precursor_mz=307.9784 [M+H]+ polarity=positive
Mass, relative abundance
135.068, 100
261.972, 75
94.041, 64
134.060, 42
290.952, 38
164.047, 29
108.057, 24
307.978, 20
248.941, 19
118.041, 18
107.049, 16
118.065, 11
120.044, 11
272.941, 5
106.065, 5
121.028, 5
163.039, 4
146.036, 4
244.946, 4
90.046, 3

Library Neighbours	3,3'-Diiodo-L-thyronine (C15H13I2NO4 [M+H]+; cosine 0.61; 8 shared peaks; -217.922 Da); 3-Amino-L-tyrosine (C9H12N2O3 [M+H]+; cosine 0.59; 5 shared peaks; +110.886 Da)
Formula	C9H10INO3
Fragments	261.972 C8H9INO+, 135.068 C8H9NO+, 94.041 C6H6O+
Class	Organic acids and derivatives > Carboxylic acids and derivatives > Amino acids, peptides, and analogues
Np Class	Amino acids and Peptides > Small peptides > Aminoacids
Smiles	NC(Cc1ccc(O)c(I)c1)C(=O)O
Name	3-Iodo-L-tyrosine
Main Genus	Homo
Instrument	Orbitrap ID-X
Collision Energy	stepped or merged NCE 15/20/60
